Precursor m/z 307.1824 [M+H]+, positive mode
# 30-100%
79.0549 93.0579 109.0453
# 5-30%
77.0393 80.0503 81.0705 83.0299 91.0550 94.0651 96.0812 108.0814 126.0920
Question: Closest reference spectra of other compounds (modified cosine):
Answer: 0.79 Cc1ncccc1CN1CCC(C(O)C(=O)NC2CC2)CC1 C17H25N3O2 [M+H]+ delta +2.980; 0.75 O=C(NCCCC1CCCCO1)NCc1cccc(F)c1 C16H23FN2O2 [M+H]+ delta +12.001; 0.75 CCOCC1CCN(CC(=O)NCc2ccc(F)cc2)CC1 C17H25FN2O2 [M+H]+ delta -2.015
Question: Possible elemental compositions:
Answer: C17H23FN2O2 (+2.5 ppm), C16H28ClFO2 (-3.5 ppm), C7H21F3N8O2 (+3.8 ppm), C12H23F5N2O (+6.8 ppm), C12H21F3N6 (-9.3 ppm); 17 CHNOPSFCl formulas within 10 ppm
Question: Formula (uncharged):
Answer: C17H23FN2O2
Question: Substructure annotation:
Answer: amide; alcohol; tertiary amine; benzene ring; pyrrolidine; aryl fluoride
Question: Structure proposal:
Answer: CCN(Cc1cccc(F)c1)C(=O)CN1CC(O)C2(CC2)C1
Question: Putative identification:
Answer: N-ethyl-N-[(3-fluorophenyl)methyl]-2-{7-hydroxy-5-azaspiro[2.4]heptan-5-yl}acetamide
Question: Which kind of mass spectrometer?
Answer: Bruker timsTOF Pro 2
Question: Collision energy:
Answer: 60 eV
Question: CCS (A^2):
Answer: 176.1
